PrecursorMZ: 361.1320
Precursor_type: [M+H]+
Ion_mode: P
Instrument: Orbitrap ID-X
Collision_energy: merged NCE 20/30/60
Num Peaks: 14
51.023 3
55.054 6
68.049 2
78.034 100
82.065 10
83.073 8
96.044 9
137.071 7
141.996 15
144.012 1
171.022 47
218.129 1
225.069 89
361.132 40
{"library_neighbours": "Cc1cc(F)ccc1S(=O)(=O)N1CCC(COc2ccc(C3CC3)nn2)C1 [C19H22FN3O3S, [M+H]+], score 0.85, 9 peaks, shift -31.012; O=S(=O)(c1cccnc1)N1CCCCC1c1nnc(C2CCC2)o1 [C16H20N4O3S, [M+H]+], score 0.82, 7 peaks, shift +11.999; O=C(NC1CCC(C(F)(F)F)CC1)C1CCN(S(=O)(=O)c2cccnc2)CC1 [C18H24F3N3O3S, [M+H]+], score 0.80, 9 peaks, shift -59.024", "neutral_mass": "360.1256", "formula": "C17H20N4O3S", "fragments": "225.069 C10H13N2O2S+, 171.022 C6H7N2O2S+, 141.996 C5H4NO2S+, 137.071 C7H9N2O+, 96.044 C5H6NO+, 83.073 C5H9N+, 82.065 C5H8N+, 78.034 C5H4N+", "rdbe": "10", "smiles": "O=S(=O)(c1cccnc1)N1CCC(COc2ccc(C3CC3)nn2)C1", "name": "3-cyclopropyl-6-{[1-(pyridine-3-sulfonyl)pyrrolidin-3-yl]methoxy}pyridazine"}
